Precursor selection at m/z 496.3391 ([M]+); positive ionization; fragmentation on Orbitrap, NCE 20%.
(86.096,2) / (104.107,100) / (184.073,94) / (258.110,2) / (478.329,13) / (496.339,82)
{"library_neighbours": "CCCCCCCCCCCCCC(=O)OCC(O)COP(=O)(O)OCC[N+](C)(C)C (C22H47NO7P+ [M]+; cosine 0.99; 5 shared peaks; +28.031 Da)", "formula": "C24H51NO7P+", "fragments": "478.329 C24H49NO6P+, 184.073 C5H15NO4P+, 104.107 C5H14NO+", "diagnostic_ions": "184.073 = phosphocholine head group; 104.107 = choline", "class": "Glycerophosphocholines", "name": "1-Palmitoyl-sn-glycero-3-phosphocholine", "smiles": "CCCCCCCCCCCCCCCC(=O)OCC(O)COP(=O)(O)OCC[N+](C)(C)C"}
